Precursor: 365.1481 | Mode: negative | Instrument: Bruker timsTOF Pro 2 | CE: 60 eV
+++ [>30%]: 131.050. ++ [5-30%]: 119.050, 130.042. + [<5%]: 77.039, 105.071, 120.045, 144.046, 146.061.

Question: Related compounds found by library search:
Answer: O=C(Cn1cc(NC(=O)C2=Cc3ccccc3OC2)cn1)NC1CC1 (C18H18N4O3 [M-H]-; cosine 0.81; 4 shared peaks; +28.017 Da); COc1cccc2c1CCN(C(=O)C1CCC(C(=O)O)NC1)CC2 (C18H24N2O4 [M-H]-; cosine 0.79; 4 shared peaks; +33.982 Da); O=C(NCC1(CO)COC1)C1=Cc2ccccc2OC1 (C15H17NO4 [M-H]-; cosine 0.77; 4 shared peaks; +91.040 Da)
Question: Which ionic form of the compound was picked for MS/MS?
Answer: [M-H]-
Question: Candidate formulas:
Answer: C17H26N4OS2 (+1.6 ppm), C12H18F4N8O (+3.8 ppm), C21H22N2O4 (-7.0 ppm); 78 CHNOPSFCl formulas within 10 ppm
Question: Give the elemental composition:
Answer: C21H22N2O4
Question: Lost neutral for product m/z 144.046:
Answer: C12H15NO3
Question: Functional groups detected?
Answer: carboxylic acid; amide; benzene ring; piperazine
Question: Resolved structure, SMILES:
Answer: c1cc(C(=O)N2CCN(C(=O)Cc3ccccc3C)CC2)ccc1C(=O)O
